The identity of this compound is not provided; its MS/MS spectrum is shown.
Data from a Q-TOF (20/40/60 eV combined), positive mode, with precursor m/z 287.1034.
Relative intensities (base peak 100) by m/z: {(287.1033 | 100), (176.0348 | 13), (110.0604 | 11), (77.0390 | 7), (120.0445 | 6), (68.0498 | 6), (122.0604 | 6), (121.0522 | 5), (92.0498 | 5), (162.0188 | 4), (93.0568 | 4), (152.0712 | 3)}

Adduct [M+H-NH3]+ -> M = 287.1034 + 16.0193 = 303.1227 Da
10 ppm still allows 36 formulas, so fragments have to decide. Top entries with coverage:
C12H18FN3O5 -1.2 ppm, 72%
C15H17N3O4 +2.5 ppm, 95%
C13H19F2N3OS +3.2 ppm, 90%
C10H18ClN7O2 +5.4 ppm, 95%
C9H18N7O3P +5.9 ppm, 95%
Equal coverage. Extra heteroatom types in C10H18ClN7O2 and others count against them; C15H17N3O4 stands (+2.5 ppm, RDBE 9).
Here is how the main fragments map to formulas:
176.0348 C9H6NO3+, loss of C6H9NO
122.0604 C7H8NO+, loss of C8H7NO3
121.0522 C7H7NO+, loss of C8H8NO3
120.0445 C7H6NO+, loss of C8H9NO3
110.0604 C6H8NO+, loss of C9H7NO3
77.0390 C6H5+, loss of C9H10N2O4; phenyl
68.0498 C4H6N+, loss of C11H9NO4
Interpreted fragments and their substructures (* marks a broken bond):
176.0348 *C(=O)Nc1cc(C(*)=O)ccc1OC
122.0604 *Nc1cc(*)ccc1OC
121.0522 *Nc1cc(*)ccc1OC
110.0604 *Cc1c(C)noc1C
Compound: COc1ccc(C(N)=O)cc1NC(=O)Cc1c(C)noc1C; Formula: C15H17N3O4
